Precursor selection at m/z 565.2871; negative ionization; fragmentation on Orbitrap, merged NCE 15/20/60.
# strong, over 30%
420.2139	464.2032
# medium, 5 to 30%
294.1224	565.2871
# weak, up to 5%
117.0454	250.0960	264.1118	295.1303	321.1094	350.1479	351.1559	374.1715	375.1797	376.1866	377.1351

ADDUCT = [M-H]-
FORMULA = C28H38N8O5
SMILES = CC1CN(C(=O)Nc2ccc(-c3nc(N4CCOCC4)c4cnn(CCCCCCC(=O)NO)c4n3)cc2)CCO1
NAME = HDACs/mTOR Inhibitor 1
